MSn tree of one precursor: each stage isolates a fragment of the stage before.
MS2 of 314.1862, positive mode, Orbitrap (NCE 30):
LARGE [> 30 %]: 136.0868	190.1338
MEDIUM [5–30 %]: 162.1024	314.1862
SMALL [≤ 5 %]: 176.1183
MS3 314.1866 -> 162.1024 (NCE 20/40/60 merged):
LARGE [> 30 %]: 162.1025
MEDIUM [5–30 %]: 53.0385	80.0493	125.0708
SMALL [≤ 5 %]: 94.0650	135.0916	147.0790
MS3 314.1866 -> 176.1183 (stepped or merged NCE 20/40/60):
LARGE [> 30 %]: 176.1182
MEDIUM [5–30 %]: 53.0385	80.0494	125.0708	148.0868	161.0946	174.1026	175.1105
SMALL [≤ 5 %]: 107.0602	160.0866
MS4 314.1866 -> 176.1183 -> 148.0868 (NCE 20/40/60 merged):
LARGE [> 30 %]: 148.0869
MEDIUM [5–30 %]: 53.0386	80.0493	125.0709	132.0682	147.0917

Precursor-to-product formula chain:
C18H24N3O2+ -(C9H12O2)-> C9H12N3+
C18H24N3O2+ -(C8H10O2)-> C10H14N3+ -(C2H4)-> C8H10N3+
How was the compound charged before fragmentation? [M+H]+. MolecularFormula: C18H23N3O2. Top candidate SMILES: COc1ccc(OC2CCN(c3ncc(C)c(C)n3)CC2)cc1.
